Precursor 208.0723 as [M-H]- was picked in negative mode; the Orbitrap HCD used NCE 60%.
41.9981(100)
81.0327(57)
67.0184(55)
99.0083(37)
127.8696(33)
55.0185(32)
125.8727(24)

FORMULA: C9H11N3O3
FRAGMENTS: 99.0083 C4H3O3-; 81.0327 C3H3N3-; 67.0184 C4H3O-; 55.0185 C3H3O-; 41.9981 CNO-
RDBE: 6
SMILES: Cn1ccc(N2CC(C(=O)O)CC2=O)n1
NAME: 1-(1-methyl-1H-pyrazol-3-yl)-5-oxopyrrolidine-3-carboxylic acid
